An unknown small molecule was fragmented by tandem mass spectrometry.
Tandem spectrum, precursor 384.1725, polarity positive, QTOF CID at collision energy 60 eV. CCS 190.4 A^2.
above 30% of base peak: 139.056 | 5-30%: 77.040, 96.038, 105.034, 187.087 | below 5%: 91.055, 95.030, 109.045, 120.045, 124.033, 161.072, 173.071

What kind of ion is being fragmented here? [M+H]+. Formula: C21H22FN3O3. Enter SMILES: COc1ccc(CN(C)C(=O)CCCc2nc3ccccc3c(=O)[nH]2)cc1F.
